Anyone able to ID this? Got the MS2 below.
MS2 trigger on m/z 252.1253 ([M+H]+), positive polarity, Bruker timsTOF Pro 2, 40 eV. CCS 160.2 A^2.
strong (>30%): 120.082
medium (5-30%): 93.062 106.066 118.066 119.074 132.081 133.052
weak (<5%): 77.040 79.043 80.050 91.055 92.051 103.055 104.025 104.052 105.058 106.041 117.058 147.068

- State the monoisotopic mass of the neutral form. 251.1171
- Any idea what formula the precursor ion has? C14H14N5+
- Fragment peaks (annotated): 133.052 C6H5N4+; 120.082 C8H10N+; 119.074 C8H9N+; 118.066 C8H8N+; 106.066 C7H8N+
- Give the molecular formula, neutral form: C14H13N5
- Index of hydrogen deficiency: 11
- Groups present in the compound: nitrile; pyridine; pyrrolidine
- Connectivity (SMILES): N#Cc1cncc(N2CCC(c3ccncc3)C2)n1
